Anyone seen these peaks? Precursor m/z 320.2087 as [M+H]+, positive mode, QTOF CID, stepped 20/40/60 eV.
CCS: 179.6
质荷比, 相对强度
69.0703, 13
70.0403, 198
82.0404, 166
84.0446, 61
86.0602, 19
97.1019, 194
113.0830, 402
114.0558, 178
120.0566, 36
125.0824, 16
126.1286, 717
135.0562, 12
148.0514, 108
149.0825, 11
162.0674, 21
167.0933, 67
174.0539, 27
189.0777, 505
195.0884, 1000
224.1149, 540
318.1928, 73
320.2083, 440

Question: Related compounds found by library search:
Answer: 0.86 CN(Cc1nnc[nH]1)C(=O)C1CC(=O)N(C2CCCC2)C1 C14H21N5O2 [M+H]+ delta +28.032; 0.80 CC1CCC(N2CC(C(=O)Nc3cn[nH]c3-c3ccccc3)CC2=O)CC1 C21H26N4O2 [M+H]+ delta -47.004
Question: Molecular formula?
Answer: C16H25N5O2
Question: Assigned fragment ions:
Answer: 224.1149 C9H14N5O2+, 195.0884 C8H11N4O2+, 189.0777 C9H9N4O+, 126.1286 C8H16N+, 114.0558 C5H8NO2+, 113.0830 C4H9N4+, 97.1019 C7H13+, 70.0403 C2H4N3+
Question: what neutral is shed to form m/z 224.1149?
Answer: C7H12
Question: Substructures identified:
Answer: amide, lactam
Question: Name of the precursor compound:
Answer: N-methyl-1-(4-methylcyclohexyl)-5-oxo-N-[(4H-1,2,4-triazol-3-yl)methyl]pyrrolidine-3-carboxamide
Question: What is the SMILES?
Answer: CC1CCC(N2CC(C(=O)N(C)Cc3nnc[nH]3)CC2=O)CC1
